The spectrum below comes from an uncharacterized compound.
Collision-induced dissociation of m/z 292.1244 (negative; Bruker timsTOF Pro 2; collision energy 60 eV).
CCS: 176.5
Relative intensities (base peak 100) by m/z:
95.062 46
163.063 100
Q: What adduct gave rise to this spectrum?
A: [M-H]-
Q: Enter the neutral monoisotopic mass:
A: 293.1310
Q: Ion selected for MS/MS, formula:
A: C13H18N5OS-
Q: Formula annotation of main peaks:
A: 95.062 C5H7N2-
Q: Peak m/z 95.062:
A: C5H7N2-
Q: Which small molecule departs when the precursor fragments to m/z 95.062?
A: C8H11N3OS
Q: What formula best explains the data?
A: C13H19N5OS
Q: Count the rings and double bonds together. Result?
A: 7
Q: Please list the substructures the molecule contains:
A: amide, pyrazole
Q: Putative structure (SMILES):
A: CCC(CC)c1nnc(NC(=O)c2cc(C)nn2C)s1
